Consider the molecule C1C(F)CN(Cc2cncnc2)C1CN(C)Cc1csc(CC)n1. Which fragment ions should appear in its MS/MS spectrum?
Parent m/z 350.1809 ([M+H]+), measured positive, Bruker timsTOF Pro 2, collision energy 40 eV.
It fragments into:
93.045 (507), 126.038 (80), 194.109 (999)
Collision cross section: 175.3
